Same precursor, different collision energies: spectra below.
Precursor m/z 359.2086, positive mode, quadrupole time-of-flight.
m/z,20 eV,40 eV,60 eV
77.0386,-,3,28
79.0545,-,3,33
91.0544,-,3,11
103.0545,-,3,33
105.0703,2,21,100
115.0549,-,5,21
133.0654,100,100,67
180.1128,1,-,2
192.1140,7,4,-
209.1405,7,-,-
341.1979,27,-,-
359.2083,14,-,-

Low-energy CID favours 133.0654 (C9H9O+), whereas high-energy CID favours 105.0703 (C8H9+).
adduct	[M+H]+
fragments	341.1979 C19H25N4O2+, 133.0654 C9H9O+, 115.0549 C9H7+, 105.0703 C8H9+, 103.0545 C8H7+, 91.0544 C7H7+, 79.0545 C6H7+, 77.0386 C6H5+
formula	C19H26N4O3
smiles	CCc1ccccc1C(=O)NCC1CC(c2nn(C)c(=O)n2C)CC1O
